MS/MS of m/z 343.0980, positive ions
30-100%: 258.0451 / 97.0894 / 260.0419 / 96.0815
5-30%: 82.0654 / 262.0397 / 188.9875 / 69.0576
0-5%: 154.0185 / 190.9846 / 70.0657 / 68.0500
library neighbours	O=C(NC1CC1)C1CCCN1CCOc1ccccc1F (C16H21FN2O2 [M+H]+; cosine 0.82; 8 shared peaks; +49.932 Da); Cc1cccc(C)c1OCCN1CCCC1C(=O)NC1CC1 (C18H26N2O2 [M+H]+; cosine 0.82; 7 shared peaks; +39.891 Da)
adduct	[M+H]+
formula	C16H20Cl2N2O2
fragments	258.0451 C12H14Cl2NO+, 97.0894 C6H11N+, 96.0815 C6H10N+
diagnostic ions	70.0657 = pyrrolinium (proline/pyrrolidine immonium)
smiles	O=C(NC1CC1)C1CCCN1CCOc1cc(Cl)ccc1Cl
instrument	Bruker timsTOF Pro 2
collision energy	40 eV
ccs	176.5
